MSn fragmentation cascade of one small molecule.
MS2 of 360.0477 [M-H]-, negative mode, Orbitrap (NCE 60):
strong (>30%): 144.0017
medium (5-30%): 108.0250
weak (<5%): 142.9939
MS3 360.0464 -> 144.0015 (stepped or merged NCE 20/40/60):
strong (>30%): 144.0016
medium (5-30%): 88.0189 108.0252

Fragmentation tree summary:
C15H16ClFNO4S- -(C9H12O4S)-> C6H4ClFN-
FORMULA: C15H17ClFNO4S
NAME: ethyl 6-(N-(2-chloro-4-fluorophenyl)sulfamoyl)cyclohex-1-enecarboxylate
SMILES: CCOC(=O)C1=CCCCC1S(=O)(=O)Nc1ccc(F)cc1Cl
